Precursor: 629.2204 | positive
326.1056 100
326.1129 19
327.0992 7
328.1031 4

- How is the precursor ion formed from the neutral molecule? [2M+Na]+
- Which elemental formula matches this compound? C14H17N5OS
- What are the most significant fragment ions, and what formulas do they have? 326.1056 C14H17N5NaOS+
- Instrument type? Bruker timsTOF Pro 2
- Energy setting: 20 eV
- CCS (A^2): 246.7
